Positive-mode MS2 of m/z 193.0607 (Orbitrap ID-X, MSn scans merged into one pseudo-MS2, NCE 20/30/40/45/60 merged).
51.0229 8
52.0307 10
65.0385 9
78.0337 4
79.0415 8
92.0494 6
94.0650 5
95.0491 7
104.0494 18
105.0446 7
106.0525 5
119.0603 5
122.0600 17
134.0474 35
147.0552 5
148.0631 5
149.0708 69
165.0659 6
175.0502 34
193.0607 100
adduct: [M+H]+
candidate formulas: C9H8N2O3 (-0.4 ppm), C7H10F2N2S (+0.8 ppm)
formula: C9H8N2O3
fragments: 175.0502 C9H7N2O2+; 149.0708 C8H9N2O+; 134.0474 C7H6N2O+
neutral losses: H2O (water) to 175.0502, CO2 (carbon dioxide) to 149.0708
rdbe: 7
groups: carboxylic acid, phenol, benzene ring, pyrazole
smiles: Cn1ncc2cc(C(=O)O)cc(O)c21
